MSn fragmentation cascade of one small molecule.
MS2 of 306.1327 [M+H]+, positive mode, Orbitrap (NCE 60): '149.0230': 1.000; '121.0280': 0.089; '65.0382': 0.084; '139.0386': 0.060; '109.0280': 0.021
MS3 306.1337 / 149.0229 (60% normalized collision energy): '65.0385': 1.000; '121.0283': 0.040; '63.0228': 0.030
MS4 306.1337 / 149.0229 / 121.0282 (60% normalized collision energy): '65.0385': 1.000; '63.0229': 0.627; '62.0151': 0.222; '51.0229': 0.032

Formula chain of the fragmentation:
C16H20NO5+, minus C8H15NO2 gives C8H5O3+, minus CO gives C7H5O2+
FORMULA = C16H19NO5
SMILES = CCOC(=O)C1CCN(C(=O)c2ccc3c(c2)OCO3)CC1
